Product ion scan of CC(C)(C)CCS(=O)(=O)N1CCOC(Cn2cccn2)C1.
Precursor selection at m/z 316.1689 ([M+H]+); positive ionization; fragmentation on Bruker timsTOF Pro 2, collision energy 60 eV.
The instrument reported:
<MZ>107.061 68.050 81.045 123.056 98.061 125.071 80.050 108.069 100.076 95.061 136.087 69.045</MZ>
<intensity>100 48 47 42 39 37 31 25 21 13 13 12</intensity>
<label>"C6H7N2+" "C4H6N+" "C4H5N2+" "C6H7N2O+" "C5H8NO+" "C6H9N2O+" "C5H6N+" "C6H8N2+" "C5H10NO+" "C5H7N2+" "C7H10N3+" "C3H5N2+"</label>
